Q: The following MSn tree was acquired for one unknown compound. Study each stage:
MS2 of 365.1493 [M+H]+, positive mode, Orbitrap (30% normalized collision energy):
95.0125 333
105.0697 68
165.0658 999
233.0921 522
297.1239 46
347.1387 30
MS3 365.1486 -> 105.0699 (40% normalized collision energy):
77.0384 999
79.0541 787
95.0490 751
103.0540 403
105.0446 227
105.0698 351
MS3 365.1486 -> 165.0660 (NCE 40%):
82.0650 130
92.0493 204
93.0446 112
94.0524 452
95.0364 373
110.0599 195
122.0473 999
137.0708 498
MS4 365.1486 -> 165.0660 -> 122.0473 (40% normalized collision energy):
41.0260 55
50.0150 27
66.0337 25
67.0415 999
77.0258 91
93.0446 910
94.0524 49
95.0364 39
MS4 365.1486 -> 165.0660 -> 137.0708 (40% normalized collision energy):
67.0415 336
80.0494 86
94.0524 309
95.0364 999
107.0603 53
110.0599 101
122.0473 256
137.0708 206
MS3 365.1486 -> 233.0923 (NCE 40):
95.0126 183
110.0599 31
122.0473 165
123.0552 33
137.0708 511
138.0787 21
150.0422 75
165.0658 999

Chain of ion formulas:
C21H21N2O4+ -(C13H12N2O4)-> C8H9+
C21H21N2O4+ -(C13H12O2)-> C8H9N2O2+ -(C2H3O)-> C6H6N2O+
C21H21N2O4+ -(C13H12O2)-> C8H9N2O2+ -(CO)-> C7H9N2O+
C21H21N2O4+ -(C9H8O)-> C12H13N2O3+
- Formula: C21H20N2O4
- In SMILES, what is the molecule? COc1ccc(NC(=O)CCc2ccccc2)cc1NC(=O)c1ccco1
